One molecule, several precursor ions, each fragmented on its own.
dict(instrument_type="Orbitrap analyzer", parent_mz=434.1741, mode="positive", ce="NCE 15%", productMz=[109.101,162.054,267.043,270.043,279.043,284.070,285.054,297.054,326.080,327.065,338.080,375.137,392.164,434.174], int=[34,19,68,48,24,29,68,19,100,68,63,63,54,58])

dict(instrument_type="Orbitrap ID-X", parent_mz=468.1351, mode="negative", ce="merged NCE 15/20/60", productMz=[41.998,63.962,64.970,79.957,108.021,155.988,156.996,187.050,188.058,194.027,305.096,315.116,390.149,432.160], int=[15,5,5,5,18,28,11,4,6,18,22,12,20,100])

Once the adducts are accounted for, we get 433.1668 from 434.1741 as [M+H]+; 433.1657 from 468.1351 as [M+Cl]-.
Elemental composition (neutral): C21H27N3O5S
Assign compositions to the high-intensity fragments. from the [M+H]+ precursor, 392.164 C19H26N3O4S+, 375.137 C19H23N2O4S+, 338.080 C14H16N3O5S+, 326.080 C13H16N3O5S+, 267.043 C11H11N2O4S+
SMILES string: COc1ccc(-c2c(C)noc2NC(C)=O)cc1S(=O)(=O)NCCC1=CCCCC1
Identity: N-[4-(3-{[2-(CYCLOHEX-1-EN-1-YL)ETHYL]SULFAMOYL}-4-METHOXYPHENYL)-3-METHYL-1,2-OXAZOL-5-YL]ACETAMIDE
